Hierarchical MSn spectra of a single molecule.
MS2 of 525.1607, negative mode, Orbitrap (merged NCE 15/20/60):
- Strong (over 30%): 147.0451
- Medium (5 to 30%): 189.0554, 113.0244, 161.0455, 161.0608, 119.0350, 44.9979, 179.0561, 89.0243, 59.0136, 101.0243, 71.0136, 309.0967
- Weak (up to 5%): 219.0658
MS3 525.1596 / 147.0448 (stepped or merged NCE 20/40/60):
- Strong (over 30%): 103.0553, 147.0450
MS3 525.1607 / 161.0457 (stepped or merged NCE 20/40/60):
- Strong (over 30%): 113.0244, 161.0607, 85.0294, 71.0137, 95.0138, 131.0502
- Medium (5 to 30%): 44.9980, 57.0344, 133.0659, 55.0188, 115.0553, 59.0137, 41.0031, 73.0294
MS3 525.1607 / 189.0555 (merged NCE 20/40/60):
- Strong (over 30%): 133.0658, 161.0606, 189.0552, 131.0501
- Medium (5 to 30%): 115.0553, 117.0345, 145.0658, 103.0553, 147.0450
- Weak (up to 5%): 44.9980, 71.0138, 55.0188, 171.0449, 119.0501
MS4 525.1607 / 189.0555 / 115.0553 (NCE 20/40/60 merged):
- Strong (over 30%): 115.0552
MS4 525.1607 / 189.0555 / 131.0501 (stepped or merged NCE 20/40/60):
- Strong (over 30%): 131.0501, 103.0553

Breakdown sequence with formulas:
C24H29O13-, minus C15H22O11 gives C9H7O2-
C24H29O13-, minus C18H20O8 gives C6H9O5-
C24H29O13-, minus C13H20O10 gives C11H9O3-, minus C2H2O3 gives C9H7-
C24H29O13-, minus C13H20O10 gives C11H9O3-, minus C2H2O2 gives C9H7O-
Which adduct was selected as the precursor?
[M+HCOO]-
Neutral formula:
C23H28O11
Annotation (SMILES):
COC(=O)C1=CC(O)C(O)C(OC2OC(CO)C(O)C(O)C2OC(=O)C=Cc2ccccc2)C1
